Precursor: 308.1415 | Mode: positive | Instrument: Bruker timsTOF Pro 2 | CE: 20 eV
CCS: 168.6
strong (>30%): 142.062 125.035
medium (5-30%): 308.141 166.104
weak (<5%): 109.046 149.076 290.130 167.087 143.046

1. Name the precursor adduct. [M+H]+
2. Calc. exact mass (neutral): 307.1332
3. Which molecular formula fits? C15H18FN3O3
4. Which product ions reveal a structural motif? 109.046 = fluorobenzyl
5. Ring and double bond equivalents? 8
6. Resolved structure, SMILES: Cn1nc(C(=O)NC(C)(CO)Cc2ccccc2F)cc1O
